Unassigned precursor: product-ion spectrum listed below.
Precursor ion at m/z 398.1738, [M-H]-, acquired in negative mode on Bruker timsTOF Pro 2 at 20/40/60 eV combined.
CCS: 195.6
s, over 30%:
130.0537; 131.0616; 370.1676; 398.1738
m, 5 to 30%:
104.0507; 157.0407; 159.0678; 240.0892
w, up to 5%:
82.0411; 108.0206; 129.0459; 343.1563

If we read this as [M-H]-, the neutral should be 398.1738 + 1.0073 = 399.1811 Da.
10 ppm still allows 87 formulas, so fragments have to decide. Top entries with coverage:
C22H21N7O +0.8 ppm, 100%
C19H30FN3OS2 -0.9 ppm, 88%
C18H26FN3O6 +1.3 ppm, 88%
C14H25N9O3S +2.4 ppm, 93%
Best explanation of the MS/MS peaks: C22H21N7O (+0.8 ppm, RDBE 16).
Interpreting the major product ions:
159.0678 C8H7N4-, loss of C14H13N3O
104.0507 C7H6N-, loss of C15H14N6O
Product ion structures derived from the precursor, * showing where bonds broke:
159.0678 *Cc1ccc(-n2cnnn2)cc1
Assigned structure O=C(Cc1ccc(-n2cnnn2)cc1)Nc1ccnn1C1CCCc2ccccc21; molecular formula C22H21N7O.
